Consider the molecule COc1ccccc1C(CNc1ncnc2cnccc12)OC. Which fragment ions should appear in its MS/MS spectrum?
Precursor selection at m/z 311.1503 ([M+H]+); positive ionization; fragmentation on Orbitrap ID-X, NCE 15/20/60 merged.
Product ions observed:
105.0697 : 4 C8H9+
118.0411 : 64 C8H6O+
119.0476 : 2
146.0586 : 5 C7H6N4+
220.0871 : 17
237.0899 : 3
252.1132 : 5
279.1239 : 100 C16H15N4O+
311.1501 : 15 C17H19N4O2+
